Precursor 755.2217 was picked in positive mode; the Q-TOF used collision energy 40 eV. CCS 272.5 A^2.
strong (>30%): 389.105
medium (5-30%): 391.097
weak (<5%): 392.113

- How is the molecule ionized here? [2M+Na]+
- What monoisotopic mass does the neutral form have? 366.1150
- Neutral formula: C19H18N4O2S
